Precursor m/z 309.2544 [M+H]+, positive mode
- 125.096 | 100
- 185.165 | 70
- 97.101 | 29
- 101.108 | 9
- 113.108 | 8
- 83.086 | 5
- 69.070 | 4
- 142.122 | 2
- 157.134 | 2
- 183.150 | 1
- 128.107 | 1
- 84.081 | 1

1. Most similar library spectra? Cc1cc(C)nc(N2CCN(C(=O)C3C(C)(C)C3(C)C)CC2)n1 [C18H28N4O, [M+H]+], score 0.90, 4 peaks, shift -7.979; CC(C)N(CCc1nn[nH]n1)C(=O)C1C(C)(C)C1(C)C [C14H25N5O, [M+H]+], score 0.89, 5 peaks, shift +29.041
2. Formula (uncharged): C18H32N2O2
3. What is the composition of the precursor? C18H33N2O2+
4. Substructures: amide; tertiary amine
5. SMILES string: CC1(C)C(C(=O)N2CCCN(C3CCOCC3)CC2)C1(C)C
6. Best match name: 1-(oxan-4-yl)-4-(2,2,3,3-tetramethylcyclopropanecarbonyl)-1,4-diazepane
7. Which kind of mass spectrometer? Bruker timsTOF Pro 2
8. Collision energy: 40 eV
9. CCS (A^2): 177.9
